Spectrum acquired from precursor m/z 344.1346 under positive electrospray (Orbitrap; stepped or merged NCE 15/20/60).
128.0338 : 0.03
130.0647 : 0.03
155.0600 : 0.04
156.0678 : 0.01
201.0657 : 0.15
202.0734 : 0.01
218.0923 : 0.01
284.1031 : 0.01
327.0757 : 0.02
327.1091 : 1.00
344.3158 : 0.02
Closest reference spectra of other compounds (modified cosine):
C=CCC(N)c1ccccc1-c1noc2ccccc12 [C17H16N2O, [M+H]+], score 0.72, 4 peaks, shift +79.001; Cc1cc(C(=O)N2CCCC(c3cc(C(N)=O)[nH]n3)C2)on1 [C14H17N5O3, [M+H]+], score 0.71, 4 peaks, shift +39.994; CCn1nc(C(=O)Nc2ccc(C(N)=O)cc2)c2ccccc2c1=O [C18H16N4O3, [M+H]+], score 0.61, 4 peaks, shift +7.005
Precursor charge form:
[M+NH4]+
Formula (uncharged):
C16H14N4O4
Predicted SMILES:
Cc1ocnc1C(=O)NCc1cccc(-n2ccc(C(=O)O)n2)c1
